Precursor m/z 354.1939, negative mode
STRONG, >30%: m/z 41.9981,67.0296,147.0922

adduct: [M-H]-
neutral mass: 355.2008
candidate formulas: C19H25N5O2 (+1.0 ppm), C16H26FN5O3 (-2.2 ppm), C18H30ClN3O2 (-4.2 ppm), C14H25F4N5O (+4.7 ppm); 17 CHNOPSFCl formulas within 5 ppm
formula: C19H25N5O2
fragments: 147.0922 C9H11N2-, 67.0296 C3H3N2-, 41.9981 CNO-
smiles: Cc1nc(C2CC2)nc(C)c1C(=O)NC1CC(Cn2cccn2)CC1O
instrument: Orbitrap ID-X
collision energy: NCE 45
